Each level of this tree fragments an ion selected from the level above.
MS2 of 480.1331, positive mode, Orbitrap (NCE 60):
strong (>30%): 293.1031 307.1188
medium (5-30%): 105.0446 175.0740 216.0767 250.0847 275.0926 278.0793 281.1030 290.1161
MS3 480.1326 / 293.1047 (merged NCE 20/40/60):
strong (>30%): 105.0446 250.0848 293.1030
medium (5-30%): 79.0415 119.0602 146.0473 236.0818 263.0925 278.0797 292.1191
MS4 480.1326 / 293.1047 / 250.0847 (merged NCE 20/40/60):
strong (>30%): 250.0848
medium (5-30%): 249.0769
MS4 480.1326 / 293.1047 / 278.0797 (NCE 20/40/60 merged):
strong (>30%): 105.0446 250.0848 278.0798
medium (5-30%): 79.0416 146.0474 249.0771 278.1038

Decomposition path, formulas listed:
C23H22N5O5S+, minus C7H9NO3S gives C16H13N4O2+, minus CH3 gives C15H10N4O2+
{"adduct": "[M+H]+", "formula": "C23H21N5O5S", "class": "Diazines / Pyrimidines and pyrimidine derivatives", "smiles": "COc1ccccc1Oc1c(NS(=O)(=O)c2ccc(C)cn2)nc(-c2ccncc2)nc1OC", "name": "Avosentan"}
